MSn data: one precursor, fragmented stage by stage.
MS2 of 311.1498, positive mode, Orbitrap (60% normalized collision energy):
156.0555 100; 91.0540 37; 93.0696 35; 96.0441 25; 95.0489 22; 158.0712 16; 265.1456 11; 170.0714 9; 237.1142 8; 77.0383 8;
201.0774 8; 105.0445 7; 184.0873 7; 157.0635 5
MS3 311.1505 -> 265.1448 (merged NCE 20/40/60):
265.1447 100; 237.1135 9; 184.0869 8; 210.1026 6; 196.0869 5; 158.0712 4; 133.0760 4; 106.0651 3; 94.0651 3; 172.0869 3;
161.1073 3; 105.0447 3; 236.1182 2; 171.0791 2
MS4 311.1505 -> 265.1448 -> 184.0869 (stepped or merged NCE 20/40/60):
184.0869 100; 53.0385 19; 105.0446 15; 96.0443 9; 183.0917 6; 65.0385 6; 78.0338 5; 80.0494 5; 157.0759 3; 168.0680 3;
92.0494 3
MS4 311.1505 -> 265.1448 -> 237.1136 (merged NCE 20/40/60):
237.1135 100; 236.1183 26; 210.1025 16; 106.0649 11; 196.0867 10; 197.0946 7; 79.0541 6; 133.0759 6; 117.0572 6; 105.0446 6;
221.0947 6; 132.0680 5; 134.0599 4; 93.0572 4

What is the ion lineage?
C17H19N4O2+ -(CH2O2)-> C16H17N4+ -(C5H7N)-> C11H10N3+
C17H19N4O2+ -(CH2O2)-> C16H17N4+ -(C2H4)-> C14H13N4+
Note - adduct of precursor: [M+H]+
Proposed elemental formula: C17H18N4O2
Candidate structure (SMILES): O=C(c1ccnc(-c2ccccn2)n1)N1CCC2CCC(O)C21
